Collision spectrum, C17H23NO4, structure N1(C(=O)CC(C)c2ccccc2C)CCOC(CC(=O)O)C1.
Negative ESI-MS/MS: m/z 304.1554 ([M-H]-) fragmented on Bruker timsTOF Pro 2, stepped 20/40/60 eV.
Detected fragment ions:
**major (>30%)** 177.0921; 304.1551 [C17H22NO4-]
**moderate (5-30%)** 144.0671 [C6H10NO3-]; 220.1347 [C13H18NO2-]
**minor (<5%)** 159.0809 [C11H11O-]
CCS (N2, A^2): 184.7
